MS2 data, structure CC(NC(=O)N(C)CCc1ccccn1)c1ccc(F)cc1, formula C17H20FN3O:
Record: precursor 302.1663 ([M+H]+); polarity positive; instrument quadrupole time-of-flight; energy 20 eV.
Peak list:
# Low abundance [below 5%]
163.0870 [C9H11N2O+] 180.1142 [C9H14N3O+] 302.1660 [C17H21FN3O+]
# Less abundant [5-30%]
94.0654 [C6H8N+] 106.0657 [C7H8N+] 123.0609 [C8H8F+]
# Abundant [above 30% of base peak]
137.1078 [C8H13N2+]
